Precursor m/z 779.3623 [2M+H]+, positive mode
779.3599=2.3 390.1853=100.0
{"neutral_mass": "389.1773", "formula": "C20H27N3O3S", "rdbe": "9", "instrument": "Bruker timsTOF Pro 2", "collision_energy": "20 eV", "ccs": "268.6"}
